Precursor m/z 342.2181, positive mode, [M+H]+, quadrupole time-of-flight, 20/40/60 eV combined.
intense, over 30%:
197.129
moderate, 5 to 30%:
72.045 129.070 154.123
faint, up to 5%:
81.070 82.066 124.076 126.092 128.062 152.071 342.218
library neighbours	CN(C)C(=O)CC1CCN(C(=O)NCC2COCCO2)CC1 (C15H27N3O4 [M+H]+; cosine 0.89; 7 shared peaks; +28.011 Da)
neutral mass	341.2103
formula	C20H27N3O2
fragments	197.129 C10H17N2O2+, 154.123 C9H16NO+, 129.070 C10H9+, 72.045 C3H6NO+
smiles	CN(C)C(=O)CC1CCN(C(=O)NC2C3Cc4ccccc4C32)CC1
